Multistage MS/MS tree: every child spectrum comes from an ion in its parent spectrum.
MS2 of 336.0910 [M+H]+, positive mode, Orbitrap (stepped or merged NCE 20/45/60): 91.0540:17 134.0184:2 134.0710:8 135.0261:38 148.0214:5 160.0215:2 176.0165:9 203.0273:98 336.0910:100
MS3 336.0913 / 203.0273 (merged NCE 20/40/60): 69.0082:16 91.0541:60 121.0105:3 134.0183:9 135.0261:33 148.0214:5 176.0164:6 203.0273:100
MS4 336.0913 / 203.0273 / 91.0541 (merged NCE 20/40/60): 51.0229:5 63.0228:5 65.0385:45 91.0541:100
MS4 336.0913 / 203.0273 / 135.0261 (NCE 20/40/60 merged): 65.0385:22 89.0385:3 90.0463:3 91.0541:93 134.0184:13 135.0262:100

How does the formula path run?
C17H14N5OS+, minus C7H7N3 gives C10H7N2OS+
- Provide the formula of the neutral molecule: C17H13N5OS
- What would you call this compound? 2-methyl-N-(4-phenyl-1,3-thiazol-2-yl)imidazo[1,2-b]pyridazine-6-carboxamide
- Give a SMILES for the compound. Cc1cn2nc(C(=O)Nc3nc(-c4ccccc4)cs3)ccc2n1
